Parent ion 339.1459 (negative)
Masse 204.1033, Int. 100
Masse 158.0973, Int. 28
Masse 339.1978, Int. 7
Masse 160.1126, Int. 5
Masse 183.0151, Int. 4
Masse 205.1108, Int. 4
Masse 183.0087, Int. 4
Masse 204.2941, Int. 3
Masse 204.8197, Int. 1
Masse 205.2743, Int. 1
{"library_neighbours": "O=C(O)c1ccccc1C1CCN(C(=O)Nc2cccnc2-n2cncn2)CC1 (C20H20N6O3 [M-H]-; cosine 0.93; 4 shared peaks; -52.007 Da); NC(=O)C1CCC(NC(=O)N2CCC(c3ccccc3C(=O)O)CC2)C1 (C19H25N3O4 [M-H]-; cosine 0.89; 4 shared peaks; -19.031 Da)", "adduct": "[M-H]-", "candidate_formulas": "C18H20N4O3 (-1.1 ppm), C14H24F3N2O2P (+1.3 ppm), C10H21FN6O6 (+7.4 ppm), C18H20F4N2 (-9.1 ppm); 50 CHNOPSFCl formulas within 10 ppm", "formula": "C18H20N4O3", "precursor_ion": "C18H19N4O3-", "fragments": "204.1033 C12H14NO2-, 160.1126 C11H14N-, 158.0973 C11H12N-", "smiles": "c1cccc(C(=O)O)c1C1CCN(C(=O)Nc2ccnnc2C)CC1", "name": "2-{1-[(3-methylpyridazin-4-yl)carbamoyl]piperidin-4-yl}benzoic acid", "instrument": "Bruker timsTOF Pro 2", "collision_energy": "40 eV", "ccs": "204.8"}
